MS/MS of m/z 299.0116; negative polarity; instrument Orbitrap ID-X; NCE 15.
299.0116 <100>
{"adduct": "[M-H]-", "neutral_mass": "300.0189", "candidate_formulas": "C16H9ClO4 (-0.2 ppm), C7H10F5O5P (+0.9 ppm), C8H11Cl2FN4O3 (-1.2 ppm), C9H6ClF5N4 (-4.1 ppm), C11H18Cl2OS2 (+4.2 ppm); 37 CHNOPSFCl formulas within 5 ppm", "formula": "C16H9ClO4"}
